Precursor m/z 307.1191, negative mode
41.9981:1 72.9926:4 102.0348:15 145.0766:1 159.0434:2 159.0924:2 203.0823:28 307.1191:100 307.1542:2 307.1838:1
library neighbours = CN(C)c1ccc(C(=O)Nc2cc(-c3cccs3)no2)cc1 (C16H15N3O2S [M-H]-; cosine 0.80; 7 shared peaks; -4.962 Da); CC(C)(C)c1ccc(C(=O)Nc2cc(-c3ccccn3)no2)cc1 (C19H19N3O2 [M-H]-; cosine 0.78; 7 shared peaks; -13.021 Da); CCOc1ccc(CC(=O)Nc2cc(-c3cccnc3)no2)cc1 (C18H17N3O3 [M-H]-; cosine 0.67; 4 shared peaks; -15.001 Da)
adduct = [M-H]-
formula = C17H16N4O2
smiles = CN(C)c1cccc(C(=O)Nc2cc(-c3cccnc3)no2)c1
name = 3-(DIMETHYLAMINO)-N-[3-(PYRIDIN-3-YL)-1,2-OXAZOL-5-YL]BENZAMIDE
instrument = Orbitrap ID-X, MSn scans merged into one pseudo-MS2
collision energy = merged NCE 20/40/45/60
